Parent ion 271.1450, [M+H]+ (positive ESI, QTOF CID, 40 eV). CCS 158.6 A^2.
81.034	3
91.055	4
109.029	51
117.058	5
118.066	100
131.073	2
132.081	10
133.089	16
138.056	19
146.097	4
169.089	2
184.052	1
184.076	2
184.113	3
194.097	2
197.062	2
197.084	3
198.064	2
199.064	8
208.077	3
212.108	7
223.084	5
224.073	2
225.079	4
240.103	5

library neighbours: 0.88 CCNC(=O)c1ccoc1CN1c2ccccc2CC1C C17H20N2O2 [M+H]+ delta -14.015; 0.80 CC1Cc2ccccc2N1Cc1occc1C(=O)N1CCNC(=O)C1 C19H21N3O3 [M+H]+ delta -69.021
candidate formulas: C16H18N2O2 (+3.3 ppm), C8H22N4O4S (+5.7 ppm), C12H24ClFO3 (-7.7 ppm), C11H18F4N2O (+8.1 ppm), C9H15FN8O (+9.0 ppm); 19 CHNOPSFCl formulas within 10 ppm
formula: C16H18N2O2
diagnostic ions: 91.055 = benzyl/tropylium
smiles: CNC(=O)c1occc1CN1c2ccccc2CC1C
name: N-methyl-3-[(2-methyl-2,3-dihydro-1H-indol-1-yl)methyl]furan-2-carboxamide
